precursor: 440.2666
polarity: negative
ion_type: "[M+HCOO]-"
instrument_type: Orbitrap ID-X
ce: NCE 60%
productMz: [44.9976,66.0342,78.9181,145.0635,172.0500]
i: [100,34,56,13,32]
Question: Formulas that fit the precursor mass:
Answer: C23H33N5O (-0.3 ppm), C15H37N7O3S (+1.4 ppm), C18H33F4N5 (+3.0 ppm), C22H37NO5 (+3.1 ppm), C20H39F2NO2S (+3.6 ppm); 12 CHNOPSFCl formulas within 5 ppm
Question: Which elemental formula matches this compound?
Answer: C23H33N5O
Question: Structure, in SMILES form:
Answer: Cc1nc2cc(NC(=O)C(CC(C)C)n3cccc3)ccc2n1CCCN(C)C
